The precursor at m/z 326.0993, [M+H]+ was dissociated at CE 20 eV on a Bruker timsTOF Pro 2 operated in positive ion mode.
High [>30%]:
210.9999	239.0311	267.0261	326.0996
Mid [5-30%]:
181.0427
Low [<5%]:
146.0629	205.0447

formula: C14H19N3O2S2
smiles: n1c(CSC(C)C(=O)NCCC)cc(=O)n2c(C)csc12
